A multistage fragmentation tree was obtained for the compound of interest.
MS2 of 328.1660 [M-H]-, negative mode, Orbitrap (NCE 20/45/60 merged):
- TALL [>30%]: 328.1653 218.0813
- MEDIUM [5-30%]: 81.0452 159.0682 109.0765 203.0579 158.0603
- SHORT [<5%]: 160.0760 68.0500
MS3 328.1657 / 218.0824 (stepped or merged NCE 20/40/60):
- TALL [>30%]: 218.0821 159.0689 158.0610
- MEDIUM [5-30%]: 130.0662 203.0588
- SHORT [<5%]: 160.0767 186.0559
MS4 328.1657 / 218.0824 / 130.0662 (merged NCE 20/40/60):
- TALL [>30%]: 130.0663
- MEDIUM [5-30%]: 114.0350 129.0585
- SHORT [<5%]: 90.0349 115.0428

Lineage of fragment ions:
C18H22N3O3-, minus C6H10N2 gives C12H12NO3-, minus C3H4O3 gives C9H8N-
Deduce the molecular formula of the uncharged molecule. C18H23N3O3. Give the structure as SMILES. CCn1cc(C2C(C(=O)OC)=C(C)NC3=C2C(=O)CCC3)c(C)n1.
